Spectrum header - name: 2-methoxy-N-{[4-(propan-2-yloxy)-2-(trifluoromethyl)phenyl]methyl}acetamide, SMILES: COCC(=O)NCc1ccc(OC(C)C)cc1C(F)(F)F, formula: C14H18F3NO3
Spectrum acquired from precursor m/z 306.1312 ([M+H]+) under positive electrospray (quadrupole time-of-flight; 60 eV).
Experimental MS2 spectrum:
(175.037,999) (C8H6F3O+)
(132.045,24)
(127.036,580) (C7H5F2+)
(125.040,518)
(107.029,21)
(101.020,20)
(97.045,31)
(77.039,63) (C6H5+)
CCS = 170.3
